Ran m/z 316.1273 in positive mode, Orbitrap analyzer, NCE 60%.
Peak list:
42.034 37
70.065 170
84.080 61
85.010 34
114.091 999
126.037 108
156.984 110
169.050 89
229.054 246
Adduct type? [M+H]+. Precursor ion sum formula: C14H17F3N3O2+. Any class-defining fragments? 70.065 = pyrrolinium (proline/pyrrolidine immonium). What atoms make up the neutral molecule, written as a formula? C14H16F3N3O2. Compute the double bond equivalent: 7. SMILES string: O=C(CNC(=O)c1cccc(C(F)(F)F)c1)NC1CCNC1.
